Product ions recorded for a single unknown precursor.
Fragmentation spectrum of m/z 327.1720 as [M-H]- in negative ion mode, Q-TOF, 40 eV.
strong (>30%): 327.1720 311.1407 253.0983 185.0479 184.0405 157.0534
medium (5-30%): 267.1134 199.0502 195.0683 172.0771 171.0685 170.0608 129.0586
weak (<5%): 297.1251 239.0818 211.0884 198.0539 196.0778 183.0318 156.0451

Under [M-H]-, neutral M equals 327.1720 + 1.0073 = 328.1793 Da.
With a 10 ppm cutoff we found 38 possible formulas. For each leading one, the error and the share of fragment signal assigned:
C14H27F3N2OS -1.0 ppm, 73%
C19H24N2O3 +1.8 ppm, 100%
C14H25ClN6O +4.4 ppm, 88%
C12H29FN4OS2 +7.9 ppm, 82%
C15H20N8O +10.0 ppm, 91%
Preferred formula C19H24N2O3 -- +1.8 ppm, RDBE 9, strongest fragment support.
Observed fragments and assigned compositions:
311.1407 C18H19N2O3-, loss of CH4
267.1134 C16H15N2O2-, loss of C3H8O
253.0983 C15H13N2O2-, loss of C4H10O
185.0479 C11H7NO2-, loss of C8H16NO
184.0405 C11H6NO2-, loss of C8H17NO
172.0771 C11H10NO-, loss of C8H13NO2
157.0534 C10H7NO-, loss of C9H16NO2
We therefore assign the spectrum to COc1cccc(-c2c[nH]cc2C(=O)N2CC(C)OC(C)(C)C2)c1, a compound of formula C19H24N2O3.
